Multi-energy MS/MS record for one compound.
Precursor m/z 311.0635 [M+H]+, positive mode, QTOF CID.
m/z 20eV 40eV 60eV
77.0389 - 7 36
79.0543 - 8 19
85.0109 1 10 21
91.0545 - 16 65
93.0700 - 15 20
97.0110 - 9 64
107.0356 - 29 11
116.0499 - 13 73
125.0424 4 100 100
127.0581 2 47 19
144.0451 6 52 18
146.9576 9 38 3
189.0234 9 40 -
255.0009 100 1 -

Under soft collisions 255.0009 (C8H7N4O2S2+) leads; under hard collisions 125.0424 (C7H9S+) leads.
Q: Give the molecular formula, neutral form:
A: C12H14N4O2S2
Q: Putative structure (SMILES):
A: s1c(C(C)(C)C)ccc1S(=O)(=O)Nc1[nH]ncc1C#N
